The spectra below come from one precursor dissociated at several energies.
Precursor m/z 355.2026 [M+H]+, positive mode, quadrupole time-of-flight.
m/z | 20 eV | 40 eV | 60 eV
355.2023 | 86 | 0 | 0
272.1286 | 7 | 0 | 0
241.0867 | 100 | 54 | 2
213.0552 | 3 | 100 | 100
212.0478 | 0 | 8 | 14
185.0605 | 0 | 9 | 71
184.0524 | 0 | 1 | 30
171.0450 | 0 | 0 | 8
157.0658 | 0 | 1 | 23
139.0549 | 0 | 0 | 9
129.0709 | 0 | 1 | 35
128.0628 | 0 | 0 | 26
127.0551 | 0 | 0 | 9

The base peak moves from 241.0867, C15H13O3+, at the lowest energy to 213.0552, C13H9O3+, at the highest.
Fragments: 241.0867 C15H13O3+; 213.0552 C13H9O3+; 185.0605 C12H9O2+; 184.0524 C12H8O2+; 157.0658 C11H9O+
Formula: C21H26N2O3
Smiles: CCOc1ccccc1Oc1ccccc1C(=O)N1CCC(NC)CC1
